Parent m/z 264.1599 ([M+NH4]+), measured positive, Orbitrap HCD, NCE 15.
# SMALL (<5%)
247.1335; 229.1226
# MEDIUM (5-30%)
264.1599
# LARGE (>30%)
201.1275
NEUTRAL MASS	246.1256
CANDIDATE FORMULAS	C8H18N6OS (-0.8 ppm), C15H18O3 (+2.0 ppm), C12H19FO4 (-2.7 ppm); 4 CHNOPSFCl formulas within 5 ppm
FORMULA	C15H18O3
FRAGMENTS	201.1275 C14H17O+
CLASS	Phenylpropanoids and polyketides > Phenylpropanoic acids
SMILES	CC(C(=O)O)c1ccc(CC2CCCC2=O)cc1
NAME	Loxoprofen
